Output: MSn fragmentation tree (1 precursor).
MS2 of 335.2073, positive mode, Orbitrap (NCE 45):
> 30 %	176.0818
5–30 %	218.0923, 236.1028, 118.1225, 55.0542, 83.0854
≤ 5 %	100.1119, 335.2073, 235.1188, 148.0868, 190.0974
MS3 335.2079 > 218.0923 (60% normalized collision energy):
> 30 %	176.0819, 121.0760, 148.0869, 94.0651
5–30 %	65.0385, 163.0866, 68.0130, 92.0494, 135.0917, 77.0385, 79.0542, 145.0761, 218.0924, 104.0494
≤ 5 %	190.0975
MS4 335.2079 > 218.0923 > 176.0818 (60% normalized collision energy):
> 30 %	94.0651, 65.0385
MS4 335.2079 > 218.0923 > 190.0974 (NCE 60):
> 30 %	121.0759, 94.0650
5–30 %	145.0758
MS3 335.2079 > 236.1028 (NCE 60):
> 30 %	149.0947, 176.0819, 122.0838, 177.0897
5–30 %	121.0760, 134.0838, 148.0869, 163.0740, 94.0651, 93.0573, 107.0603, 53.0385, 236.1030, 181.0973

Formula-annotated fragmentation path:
C17H27N4O3+ -(C6H15NO)-> C11H12N3O2+ -(C2H2O)-> C9H10N3O+
C17H27N4O3+ -(C6H15NO)-> C11H12N3O2+ -(CO)-> C10H12N3O+
{"adduct": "[M+H]+", "formula": "C17H26N4O3", "smiles": "CCC(C)C(CO)NC(=O)CCc1c(C)nc2cc(=O)[nH]n2c1C"}
